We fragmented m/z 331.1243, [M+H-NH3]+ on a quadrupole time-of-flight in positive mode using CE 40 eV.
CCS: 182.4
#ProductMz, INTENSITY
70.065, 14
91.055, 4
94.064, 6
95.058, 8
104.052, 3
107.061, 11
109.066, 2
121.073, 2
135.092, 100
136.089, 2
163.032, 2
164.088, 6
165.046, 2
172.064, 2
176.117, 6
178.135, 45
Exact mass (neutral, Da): 347.1416. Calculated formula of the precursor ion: C16H19N4O2S+. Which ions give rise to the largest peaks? 178.135 C10H16N3+; 176.117 C10H14N3+; 135.092 C8H11N2+; 107.061 C6H7N2+; 70.065 C4H8N+. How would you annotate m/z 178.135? C10H16N3+. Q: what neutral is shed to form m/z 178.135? C6H3NO2S. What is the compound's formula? C16H21N5O2S. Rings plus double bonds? 9. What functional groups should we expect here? amide; tertiary amine; piperidine; thiophene; pyrazole. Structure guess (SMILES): Cn1cc(C2CCN(CC(=O)Nc3sccc3C(N)=O)CC2)cn1.
